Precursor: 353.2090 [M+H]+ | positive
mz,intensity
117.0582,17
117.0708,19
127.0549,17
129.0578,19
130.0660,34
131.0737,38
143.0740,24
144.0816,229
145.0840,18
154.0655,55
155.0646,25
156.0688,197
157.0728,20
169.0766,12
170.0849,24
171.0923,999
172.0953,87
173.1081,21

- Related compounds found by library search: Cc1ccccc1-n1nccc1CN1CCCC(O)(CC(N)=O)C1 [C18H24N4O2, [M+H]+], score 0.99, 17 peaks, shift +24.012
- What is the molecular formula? C19H24N6O
- Interpreted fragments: 171.0923 C11H11N2+, 156.0688 C10H8N2+, 154.0655 C11H8N+
- Which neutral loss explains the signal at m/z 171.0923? C8H14N4O
- What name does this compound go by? 4-[(3S,4S)-4-methoxy-1-{[1-(2-methylphenyl)-1H-pyrazol-5-yl]methyl}pyrrolidin-3-yl]-1-methyl-1H-1,2,3-triazole
- SMILES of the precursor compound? COC1CN(Cc2ccnn2-c2ccccc2C)CC1c1cn(C)nn1
- Which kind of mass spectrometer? Bruker timsTOF Pro 2
- Which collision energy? 40 eV
- CCS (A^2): 181.5
